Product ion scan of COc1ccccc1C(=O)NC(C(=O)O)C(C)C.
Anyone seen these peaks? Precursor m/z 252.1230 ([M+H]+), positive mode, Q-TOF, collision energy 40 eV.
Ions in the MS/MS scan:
strong (>30%): 135.045 77.039
medium (5-30%): 92.026
weak (<5%): 120.021 105.034 79.054
